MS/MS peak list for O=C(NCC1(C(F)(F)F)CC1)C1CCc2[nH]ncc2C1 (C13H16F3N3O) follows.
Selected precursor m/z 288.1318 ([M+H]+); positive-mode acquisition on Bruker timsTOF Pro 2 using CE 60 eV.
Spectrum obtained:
67.054	7	C5H7+
75.004	8	C3HF2+
77.020	42	C3H3F2+
77.039	31
80.050	26	C5H6N+
81.045	36	C4H5N2+
81.057	13	C5H7N+
83.029	54	C5H4F+
93.058	11	C6H7N+
94.066	76	C6H8N+
100.056	11	C5H7FN+
103.036	32	C5H5F2+
104.050	12	C7H6N+
106.053	13
119.060	9	C7H7N2+
121.076	100	C7H9N2+
CCS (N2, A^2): 166.6
